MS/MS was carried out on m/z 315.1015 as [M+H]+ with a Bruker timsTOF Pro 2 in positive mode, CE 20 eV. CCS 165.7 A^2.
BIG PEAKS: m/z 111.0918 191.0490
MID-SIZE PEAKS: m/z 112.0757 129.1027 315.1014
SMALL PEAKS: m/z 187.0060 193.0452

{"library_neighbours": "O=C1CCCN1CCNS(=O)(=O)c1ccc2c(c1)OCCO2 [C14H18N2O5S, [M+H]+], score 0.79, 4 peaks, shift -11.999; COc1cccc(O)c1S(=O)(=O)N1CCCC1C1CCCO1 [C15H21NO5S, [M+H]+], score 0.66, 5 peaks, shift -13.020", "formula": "C13H18N2O5S", "fragments": "191.0490 C6H11N2O3S+, 112.0757 C6H10NO+, 111.0918 C6H11N2+", "smiles": "C1CCN(CCNS(=O)(=O)c2c(O)cccc2OC)C1=O"}
